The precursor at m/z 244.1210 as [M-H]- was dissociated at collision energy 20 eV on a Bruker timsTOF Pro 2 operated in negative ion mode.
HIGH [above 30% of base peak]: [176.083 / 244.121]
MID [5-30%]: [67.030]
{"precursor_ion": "C12H14N5O-", "fragments": "176.083 C9H10N3O-; 67.030 C3H3N2-", "formula": "C12H15N5O", "groups": "amide; piperidine; pyrazole", "smiles": "O=C(c1ccn[nH]1)N1CCCC(n2cccn2)C1"}
